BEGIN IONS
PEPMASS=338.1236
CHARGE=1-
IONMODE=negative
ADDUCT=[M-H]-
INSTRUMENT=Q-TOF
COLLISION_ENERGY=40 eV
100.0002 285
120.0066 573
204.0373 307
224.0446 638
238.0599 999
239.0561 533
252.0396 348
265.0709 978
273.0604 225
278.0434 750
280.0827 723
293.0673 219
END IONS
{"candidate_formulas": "C15H16F3N5O (+0.5 ppm), C17H17N5O3 (-6.7 ppm), C14H24Cl2FN3O (+8.3 ppm); 50 CHNOPSFCl formulas within 10 ppm", "formula": "C15H16F3N5O", "precursor_ion": "C15H15F3N5O-", "fragments": "280.0827 C12H9F3N5-, 278.0434 C12H5F3N4O-, 265.0709 C12H8F3N4-, 238.0599 C11H7F3N3-, 224.0446 C10H5F3N3-", "smiles": "n1ccc(-c2nc(NC(C)C(=O)N(C)C)cc(C(F)(F)F)n2)cc1"}
